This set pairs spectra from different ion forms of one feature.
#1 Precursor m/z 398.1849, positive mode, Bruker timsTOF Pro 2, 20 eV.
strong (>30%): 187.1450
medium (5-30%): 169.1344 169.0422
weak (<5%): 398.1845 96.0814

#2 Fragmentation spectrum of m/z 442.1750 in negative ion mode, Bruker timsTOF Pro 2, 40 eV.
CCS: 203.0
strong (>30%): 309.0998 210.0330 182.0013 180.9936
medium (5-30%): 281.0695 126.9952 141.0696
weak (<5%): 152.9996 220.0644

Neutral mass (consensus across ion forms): 397.1776 from 398.1849 as [M+H]+; 397.1768 from 442.1750 as [M+HCOO]-
Formula	C19H28ClN3O4
Fragments	from the [M+HCOO]- precursor, 309.0998 C15H18ClN2O3-, 281.0695 C13H14ClN2O3-, 210.0330 C10H9ClNO2-, 182.0013 C8H5ClNO2-, 180.9936 C8H4ClNO2-
Smiles	CCOc1cc(Cl)ccc1CNC(=O)N1CCCC(O)(CC(=O)N(C)C)C1
